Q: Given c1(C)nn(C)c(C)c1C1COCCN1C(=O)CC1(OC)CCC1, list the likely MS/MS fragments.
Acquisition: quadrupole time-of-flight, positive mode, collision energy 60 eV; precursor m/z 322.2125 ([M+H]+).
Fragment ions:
m/z 67.0548 [28], 68.0503 [12], 70.0292 [13], 82.0655 [58], 85.0648 [58], 86.0604 [94], 94.0653 [23], 95.0497 [20], 108.0809 [13], 109.0765 [44], 110.0607 [15], 111.0921 [30], 123.0924 [100], 125.1069 [14], 135.0927 [66], 136.0757 [11], 137.1078 [29], 138.0797 [10], 151.0873 [16], 153.1028 [83]
